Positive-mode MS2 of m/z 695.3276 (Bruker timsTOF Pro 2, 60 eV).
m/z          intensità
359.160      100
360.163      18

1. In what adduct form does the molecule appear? [2M+Na]+
2. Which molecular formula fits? C18H20N6O
3. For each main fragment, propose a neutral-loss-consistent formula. 359.160 C18H20N6NaO+
